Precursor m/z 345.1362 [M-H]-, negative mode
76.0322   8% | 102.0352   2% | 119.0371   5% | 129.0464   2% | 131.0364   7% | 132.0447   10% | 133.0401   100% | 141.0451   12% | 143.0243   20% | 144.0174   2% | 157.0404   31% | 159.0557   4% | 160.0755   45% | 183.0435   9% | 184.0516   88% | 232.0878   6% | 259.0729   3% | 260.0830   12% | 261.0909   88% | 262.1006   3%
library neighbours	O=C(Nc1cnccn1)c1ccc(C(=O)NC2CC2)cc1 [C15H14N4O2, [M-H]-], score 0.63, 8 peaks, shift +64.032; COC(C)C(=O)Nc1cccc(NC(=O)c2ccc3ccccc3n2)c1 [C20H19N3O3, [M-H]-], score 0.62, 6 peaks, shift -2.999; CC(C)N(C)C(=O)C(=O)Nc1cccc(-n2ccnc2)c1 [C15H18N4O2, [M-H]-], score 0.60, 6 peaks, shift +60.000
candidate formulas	C20H18N4O2 (+1.4 ppm), C10H24F2N6OS2 (+4.0 ppm), C10H24FN4O6P (+5.0 ppm), C13H23N4O5P (+8.3 ppm); 72 CHNOPSFCl formulas within 10 ppm
formula	C20H18N4O2
groups	amide, benzene ring, imidazole
smiles	O=C(Nc1cccc(-n2ccnc2)c1)c1ccc(C(=O)NC2CC2)cc1
instrument	Bruker timsTOF Pro 2
collision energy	60 eV
ccs	195.8
